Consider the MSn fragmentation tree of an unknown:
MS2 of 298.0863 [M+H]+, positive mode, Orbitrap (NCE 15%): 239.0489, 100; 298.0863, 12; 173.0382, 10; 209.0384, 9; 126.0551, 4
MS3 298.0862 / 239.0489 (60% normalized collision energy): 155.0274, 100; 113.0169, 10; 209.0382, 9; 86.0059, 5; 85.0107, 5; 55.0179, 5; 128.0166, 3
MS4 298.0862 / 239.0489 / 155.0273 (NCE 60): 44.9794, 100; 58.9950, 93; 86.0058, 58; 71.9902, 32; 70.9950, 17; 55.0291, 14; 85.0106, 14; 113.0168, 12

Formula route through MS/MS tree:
C12H16N3O4S+, minus C2H5NO gives C10H11N2O3S+, minus C4H4O2 gives C6H7N2OS+
formula: C12H15N3O4S
smiles: CC(=O)N1CC(C(=O)Nc2ncc(C3(O)COC3)s2)C1
